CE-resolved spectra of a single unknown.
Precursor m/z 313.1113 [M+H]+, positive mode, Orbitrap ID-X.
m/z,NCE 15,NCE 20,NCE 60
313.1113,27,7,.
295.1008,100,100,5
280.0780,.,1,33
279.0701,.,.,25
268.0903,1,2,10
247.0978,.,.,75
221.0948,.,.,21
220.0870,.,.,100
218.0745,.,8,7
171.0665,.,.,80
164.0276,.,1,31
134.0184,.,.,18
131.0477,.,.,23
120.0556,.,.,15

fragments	295.1008 C16H15N4S+; 280.0780 C15H12N4S+; 279.0701 C15H11N4S+; 247.0978 C15H11N4+; 171.0665 C9H7N4+; 134.0184 C8H6S+; 131.0477 C7H5N3+
formula	C16H16N4OS
smiles	CSc1ccc(C(O)CNc2ncnc3ncccc23)cc1
